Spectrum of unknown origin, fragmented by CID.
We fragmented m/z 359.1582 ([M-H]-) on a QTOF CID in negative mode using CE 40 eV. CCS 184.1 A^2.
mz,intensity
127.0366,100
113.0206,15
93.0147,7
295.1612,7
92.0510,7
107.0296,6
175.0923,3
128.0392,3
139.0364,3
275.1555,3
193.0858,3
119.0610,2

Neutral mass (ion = [M-H]-): 359.1582 + 1.0073 = 360.1655 Da.
Formula: C20H22F2N2O2, +1.5 ppm, RDBE 10 (one of 71 candidates at 10 ppm).
Interpreting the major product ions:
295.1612 C19H20FN2-, loss of CHFO2
175.0923 C12H12F-, loss of C8H9FN2O2
127.0366 C7H5F2-, loss of C13H16N2O2
113.0206 C6H3F2-, loss of C14H18N2O2
107.0296 C7H4F-, loss of C13H17FN2O2
93.0147 C6H2F-, loss of C14H19FN2O2
92.0510 C6H6N-, loss of C14H15F2NO2
Substructure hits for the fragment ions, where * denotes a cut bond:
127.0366 *Cc1ccc(F)cc1F
113.0206 *c1ccc(F)cc1F
92.0510 *Cc1ncccc1*
Formula C20H22F2N2O2 - structure C1(CCc2ccc(F)cc2F)CCN(Cc2ncccc2C(=O)O)CC1.
